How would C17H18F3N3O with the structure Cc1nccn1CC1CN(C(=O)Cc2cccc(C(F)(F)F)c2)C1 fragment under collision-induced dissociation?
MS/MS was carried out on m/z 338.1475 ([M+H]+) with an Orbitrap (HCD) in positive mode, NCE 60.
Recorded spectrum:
abundant at m/z 70.0648 [C4H8N+], 159.0416 [C8H6F3+], 123.0914 [C7H11N2+], 83.0600 [C4H7N2+].
less abundant at m/z 95.0601 [C5H7N2+], 82.0648 [C5H8N+], 94.0648 [C6H8N+], 68.0491 [C4H6N+].
